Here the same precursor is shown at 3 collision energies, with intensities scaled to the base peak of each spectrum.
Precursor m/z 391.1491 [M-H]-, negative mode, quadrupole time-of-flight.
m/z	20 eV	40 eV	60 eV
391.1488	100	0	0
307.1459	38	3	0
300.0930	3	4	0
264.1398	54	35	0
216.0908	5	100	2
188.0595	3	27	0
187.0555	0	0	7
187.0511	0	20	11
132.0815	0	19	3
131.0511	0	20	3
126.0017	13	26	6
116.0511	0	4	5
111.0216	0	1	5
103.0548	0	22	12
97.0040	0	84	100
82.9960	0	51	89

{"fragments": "307.1459 C19H19N2O2-, 264.1398 C18H18NO-, 216.0908 C12H12N2O2-, 188.0595 C10H8N2O2-, 187.0511 C10H7N2O2-, 132.0815 C9H10N-, 131.0511 C9H7O-, 126.0017 C5H4NOS-", "formula": "C23H24N2O2S", "smiles": "Cc1cccc(C(C)NC(=O)C(Cc2ccccc2)NC(=O)c2cccs2)c1"}
